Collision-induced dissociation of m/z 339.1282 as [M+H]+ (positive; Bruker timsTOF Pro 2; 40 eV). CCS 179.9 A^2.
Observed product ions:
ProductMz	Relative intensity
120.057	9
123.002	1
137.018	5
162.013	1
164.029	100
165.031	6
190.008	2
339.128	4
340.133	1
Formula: C18H18N4OS
Smiles: CCc1ccc(CC)c(NC(=O)c2cnc(-c3ncccn3)s2)c1
